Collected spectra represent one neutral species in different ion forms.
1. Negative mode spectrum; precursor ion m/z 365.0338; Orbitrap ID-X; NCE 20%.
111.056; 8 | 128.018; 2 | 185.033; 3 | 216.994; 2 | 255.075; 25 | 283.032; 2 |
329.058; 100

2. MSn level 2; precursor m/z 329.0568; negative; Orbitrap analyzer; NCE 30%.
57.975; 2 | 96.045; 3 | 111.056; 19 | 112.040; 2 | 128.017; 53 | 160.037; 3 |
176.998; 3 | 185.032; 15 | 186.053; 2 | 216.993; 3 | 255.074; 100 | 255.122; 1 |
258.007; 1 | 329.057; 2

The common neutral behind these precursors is 330.0644 from 365.0338 as [M+Cl]-, 330.0641 from 329.0568 as [M-H]-.
formula	C14H13F3N2O2S
fragments	from the [M-H]- precursor, 128.017 C5H6NOS-; 96.045 C5H6NO-
smiles	c1(SCC(=O)Nc2cccc(C(F)(F)F)c2)nc(C)c(C)o1
